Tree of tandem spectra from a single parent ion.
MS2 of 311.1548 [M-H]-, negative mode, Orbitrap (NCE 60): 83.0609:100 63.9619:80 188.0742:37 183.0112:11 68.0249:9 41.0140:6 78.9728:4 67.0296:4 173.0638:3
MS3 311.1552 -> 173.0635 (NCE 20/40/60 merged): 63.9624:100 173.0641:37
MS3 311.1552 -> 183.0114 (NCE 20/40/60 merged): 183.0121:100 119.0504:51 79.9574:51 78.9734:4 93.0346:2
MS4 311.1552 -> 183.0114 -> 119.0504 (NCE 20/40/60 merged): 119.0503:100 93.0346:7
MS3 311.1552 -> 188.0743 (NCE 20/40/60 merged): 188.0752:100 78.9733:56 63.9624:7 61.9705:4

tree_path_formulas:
C14H23N4O2S- -(C6H10N4)-> C8H13O2S-
C14H23N4O2S- -(C8H18N)-> C6H5N3O2S-
C14H23N4O2S- -(C6H9N3)-> C8H14NO2S-
Neutral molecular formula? C14H24N4O2S. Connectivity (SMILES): CC(C)n1ncnc1CNS(=O)(=O)CC12CCC(CC1)C2.
